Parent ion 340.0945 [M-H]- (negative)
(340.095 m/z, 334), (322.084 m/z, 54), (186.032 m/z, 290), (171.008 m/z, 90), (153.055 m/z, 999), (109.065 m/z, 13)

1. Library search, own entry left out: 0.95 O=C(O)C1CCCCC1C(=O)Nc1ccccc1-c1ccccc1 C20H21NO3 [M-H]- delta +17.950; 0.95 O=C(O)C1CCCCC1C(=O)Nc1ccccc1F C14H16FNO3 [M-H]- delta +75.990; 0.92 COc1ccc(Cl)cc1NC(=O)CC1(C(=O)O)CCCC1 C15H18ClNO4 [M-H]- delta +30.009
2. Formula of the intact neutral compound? C16H20ClNO5
3. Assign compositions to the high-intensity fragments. 322.084 C16H17ClNO4-
4. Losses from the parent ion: H2O (water) to 322.084
5. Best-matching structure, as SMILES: c1(NC(=O)C2CCCCC2C(=O)O)cc(OC)c(Cl)cc1OC
6. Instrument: Orbitrap ID-X
7. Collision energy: NCE 20
